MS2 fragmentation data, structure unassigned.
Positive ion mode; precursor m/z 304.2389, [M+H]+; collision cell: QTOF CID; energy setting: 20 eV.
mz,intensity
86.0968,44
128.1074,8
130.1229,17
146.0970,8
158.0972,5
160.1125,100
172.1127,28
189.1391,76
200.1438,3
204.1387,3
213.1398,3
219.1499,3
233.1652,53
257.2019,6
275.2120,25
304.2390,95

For [M+H]+ the neutral molecule weighs 304.2389 - 1.0073 = 303.2316.
Got 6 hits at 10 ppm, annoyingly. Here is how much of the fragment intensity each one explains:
C18H29N3O +1.9 ppm, 99%
C15H30FN3O2 -1.9 ppm, 18%
C16H34NO2P -3.6 ppm, 18%
C11H26FN9 +6.9 ppm, 46%
Discriminating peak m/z 257.2019: C18H29N3O explains as C17H25N2+; C11H26FN9 has no candidate.
Formula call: C18H29N3O | +1.9 ppm | RDBE 6
Fragment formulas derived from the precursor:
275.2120 C17H27N2O+, loss of CH3N
233.1652 C14H21N2O+, loss of C4H9N
189.1391 C12H17N2+, loss of C6H13NO
172.1127 C12H14N+, loss of C6H16N2O
160.1125 C11H14N+, loss of C7H16N2O
130.1229 C7H16NO+, loss of C11H14N2
86.0968 C5H12N+, loss of C13H18N2O
Candidate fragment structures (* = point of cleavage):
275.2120 *C1CN(CC(O)CN(C)C2CC2)CC1c1ccccc1
233.1652 *CC(O)CN1CC(CN)C(c2ccccc2)C1
189.1391 *CN1CC(CN)C(c2ccccc2)C1
172.1127 *CC1CN(C*)CC1c1ccccc1
Identified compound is 1-[(3R,4R)-3-(aminomethyl)-4-phenylpyrrolidin-1-yl]-3-[cyclopropyl(methyl)amino]propan-2-ol; C18H29N3O; CN(CC(O)CN1CC(CN)C(c2ccccc2)C1)C1CC1
